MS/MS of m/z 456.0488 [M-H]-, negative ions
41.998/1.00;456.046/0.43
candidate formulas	C11H14F3N9O4S2 (-0.3 ppm), C16H14ClF6N5S (-0.4 ppm), C18H14F3N3O6S (+1.2 ppm), C17H19ClF3NO6S (-2.8 ppm), C17H12FN9O2S2 (+4.7 ppm); 177 CHNOPSFCl formulas within 5 ppm
formula	C18H14F3N3O6S
fragments	41.998 CNO-
diagnostic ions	41.998 = cyanate
name	Ponazuril
smiles	[nH]1c(=O)n(C)c(=O)n(-c2ccc(Oc3ccc(S(=O)(=O)C(F)(F)F)cc3)c(C)c2)c1=O
instrument	Orbitrap ID-X, MSn scans merged into one pseudo-MS2
collision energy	NCE 20/30/40/60 merged
